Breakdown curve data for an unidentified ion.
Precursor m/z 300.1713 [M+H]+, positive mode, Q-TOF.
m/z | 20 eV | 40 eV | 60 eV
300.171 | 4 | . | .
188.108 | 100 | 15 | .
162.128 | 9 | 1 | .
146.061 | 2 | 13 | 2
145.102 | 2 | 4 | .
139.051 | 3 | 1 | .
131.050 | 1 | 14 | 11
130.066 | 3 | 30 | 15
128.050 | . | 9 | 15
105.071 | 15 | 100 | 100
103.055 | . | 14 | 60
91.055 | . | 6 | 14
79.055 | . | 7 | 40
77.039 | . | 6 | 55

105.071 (C8H9+) becomes the base peak at high energy, while 188.108 (C12H14NO+) holds that role at low energy.
{"fragments": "188.108 C12H14NO+, 146.061 C9H8NO+, 131.050 C9H7O+, 130.066 C9H8N+, 128.050 C9H6N+, 105.071 C8H9+, 103.055 C8H7+, 91.055 C7H7+", "formula": "C17H21N3O2", "smiles": "C=CCN(CCc1ccccc1)C(=O)NCc1cc(C)on1"}
